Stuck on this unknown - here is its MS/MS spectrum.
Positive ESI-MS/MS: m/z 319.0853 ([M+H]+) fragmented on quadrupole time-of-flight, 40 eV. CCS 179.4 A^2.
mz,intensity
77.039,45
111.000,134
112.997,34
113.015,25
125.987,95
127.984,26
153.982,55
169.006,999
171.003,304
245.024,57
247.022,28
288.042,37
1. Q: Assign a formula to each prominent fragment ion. 169.006 C8H6ClO2+, 125.987 C6H3ClO+, 111.000 C6H4Cl+
2. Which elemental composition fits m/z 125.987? C6H3ClO+
3. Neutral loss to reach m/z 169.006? C8H10N2O
4. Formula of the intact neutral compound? C16H15ClN2O3
5. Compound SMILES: CNC(=O)c1cccc(NC(=O)c2cc(Cl)ccc2OC)c1
